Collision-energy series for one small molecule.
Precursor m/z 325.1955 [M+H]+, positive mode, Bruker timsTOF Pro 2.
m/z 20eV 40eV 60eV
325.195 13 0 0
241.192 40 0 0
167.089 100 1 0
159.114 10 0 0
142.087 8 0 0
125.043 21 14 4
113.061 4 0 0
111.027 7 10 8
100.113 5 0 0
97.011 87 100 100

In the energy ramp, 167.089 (C10H15S+) starts as the base peak and 97.011 (C5H5S+) ends as it.
1. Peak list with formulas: 241.192 C13H25N2O2+, 167.089 C10H15S+, 97.011 C5H5S+
2. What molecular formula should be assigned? C17H28N2O2S
3. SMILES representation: N1(C(=O)NC(c2cccs2)C(CC)CC)CC(C(C)(C)O)C1
